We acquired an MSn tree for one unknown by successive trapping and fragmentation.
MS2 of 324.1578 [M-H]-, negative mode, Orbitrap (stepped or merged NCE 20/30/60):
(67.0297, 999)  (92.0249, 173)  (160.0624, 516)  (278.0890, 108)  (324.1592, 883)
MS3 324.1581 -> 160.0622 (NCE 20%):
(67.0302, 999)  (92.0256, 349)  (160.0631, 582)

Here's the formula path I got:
C16H18N7O- -(C9H12N2O)-> C7H6N5-
Molecular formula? C16H19N7O
Best-matching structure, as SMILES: OC1CC(Cn2cccn2)CC1Nc1nccc(-n2ccnc2)n1
